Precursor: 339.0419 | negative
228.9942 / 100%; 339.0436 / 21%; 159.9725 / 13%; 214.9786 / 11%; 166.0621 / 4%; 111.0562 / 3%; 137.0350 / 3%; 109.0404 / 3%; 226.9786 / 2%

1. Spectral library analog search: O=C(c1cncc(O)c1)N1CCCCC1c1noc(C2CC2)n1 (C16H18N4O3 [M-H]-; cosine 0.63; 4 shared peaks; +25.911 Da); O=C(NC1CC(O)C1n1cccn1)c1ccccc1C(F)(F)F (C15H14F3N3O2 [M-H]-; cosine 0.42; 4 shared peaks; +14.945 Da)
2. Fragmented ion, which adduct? [M-H]-
3. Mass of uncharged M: 340.0494
4. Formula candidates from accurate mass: C14H14Cl2N4O2 (-0.6 ppm), C8H15ClF2N2O8 (+2.0 ppm), C9H14Cl2F4N4O (+3.2 ppm); 64 CHNOPSFCl formulas within 5 ppm
5. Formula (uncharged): C14H14Cl2N4O2
6. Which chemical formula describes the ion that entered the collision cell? C14H13Cl2N4O2-
7. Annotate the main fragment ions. 228.9942 C9H7Cl2N2O-; 214.9786 C8H5Cl2N2O-; 166.0621 C7H8N3O2-; 159.9725 C6H4Cl2N-; 111.0562 C5H7N2O-
8. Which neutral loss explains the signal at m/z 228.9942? C5H6N2O
9. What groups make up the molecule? amide, tertiary amine, benzene ring, aryl chloride
10. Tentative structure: Cc1noc(C2CN(CC(=O)Nc3ccc(Cl)c(Cl)c3)C2)n1
11. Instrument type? Orbitrap ID-X
12. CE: NCE 20
